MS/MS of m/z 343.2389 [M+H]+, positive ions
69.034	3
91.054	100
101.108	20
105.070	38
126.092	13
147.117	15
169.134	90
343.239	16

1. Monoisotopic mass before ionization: 342.2307
2. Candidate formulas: C21H30N2O2 (+2.6 ppm), C16H31ClN6 (+5.1 ppm), C16H28F2N6 (-8.0 ppm); 21 CHNOPSFCl formulas within 10 ppm
3. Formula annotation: C21H30N2O2
4. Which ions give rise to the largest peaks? 169.134 C9H17N2O+, 105.070 C8H9+, 91.054 C7H7+
5. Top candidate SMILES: C(Cc1ccccc1)(C(=O)N1CCCN(C(=O)C2CC2)CC1)C(C)C
6. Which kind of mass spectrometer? Bruker timsTOF Pro 2
7. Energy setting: 20/40/60 eV combined
8. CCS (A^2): 177.0
